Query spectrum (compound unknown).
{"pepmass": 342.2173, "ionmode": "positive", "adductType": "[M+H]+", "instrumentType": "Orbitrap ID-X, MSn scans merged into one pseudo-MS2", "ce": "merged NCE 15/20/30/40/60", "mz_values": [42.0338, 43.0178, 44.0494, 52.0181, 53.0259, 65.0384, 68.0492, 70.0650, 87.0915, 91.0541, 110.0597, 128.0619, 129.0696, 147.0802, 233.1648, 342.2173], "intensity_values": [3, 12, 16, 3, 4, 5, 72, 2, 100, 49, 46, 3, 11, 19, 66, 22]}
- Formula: C20H27N3O2
- List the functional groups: amide, tertiary amine, benzene ring, piperazine
- SMILES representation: C(=O)(CCCc1ccccc1)N1CCN(Cc2c(C)noc2C)CC1
